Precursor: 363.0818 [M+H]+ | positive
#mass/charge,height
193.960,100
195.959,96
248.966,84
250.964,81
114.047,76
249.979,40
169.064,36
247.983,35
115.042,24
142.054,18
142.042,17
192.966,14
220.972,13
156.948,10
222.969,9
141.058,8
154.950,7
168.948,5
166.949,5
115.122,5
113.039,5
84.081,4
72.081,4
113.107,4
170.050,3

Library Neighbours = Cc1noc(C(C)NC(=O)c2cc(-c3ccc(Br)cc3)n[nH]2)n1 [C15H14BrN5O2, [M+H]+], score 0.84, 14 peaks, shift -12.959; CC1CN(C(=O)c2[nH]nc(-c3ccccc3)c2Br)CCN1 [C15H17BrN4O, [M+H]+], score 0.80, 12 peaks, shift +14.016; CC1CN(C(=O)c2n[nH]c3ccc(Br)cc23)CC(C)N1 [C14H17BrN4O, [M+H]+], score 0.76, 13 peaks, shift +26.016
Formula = C16H19BrN4O
Precursor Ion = C16H20BrN4O+
Groups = amide, tertiary amine, benzene ring, piperazine, pyrazole, aryl bromide
Name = 1-[3-(4-BROMOPHENYL)-1H-PYRAZOLE-5-CARBONYL]-4-ETHYLPIPERAZINE
Smiles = CCN1CCN(C(=O)c2cc(-c3ccc(Br)cc3)n[nH]2)CC1
Instrument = Bruker timsTOF Pro 2
Collision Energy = 60 eV
Ccs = 187.9
